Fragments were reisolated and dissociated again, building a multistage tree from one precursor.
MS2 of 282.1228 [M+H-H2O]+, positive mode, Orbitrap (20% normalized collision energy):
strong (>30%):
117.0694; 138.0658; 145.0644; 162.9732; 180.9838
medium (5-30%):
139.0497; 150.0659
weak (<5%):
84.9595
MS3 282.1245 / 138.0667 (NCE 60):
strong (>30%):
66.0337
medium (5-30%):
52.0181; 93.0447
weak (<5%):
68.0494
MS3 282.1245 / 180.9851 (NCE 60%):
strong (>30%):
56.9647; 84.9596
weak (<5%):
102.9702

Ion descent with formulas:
C16H16N3O2+, minus C10H8O gives C6H8N3O+
FORMULA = C16H17N3O3
SMILES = Cc1cc(C(=O)NCC(Cc2ccccc2)C(=O)O)ncn1
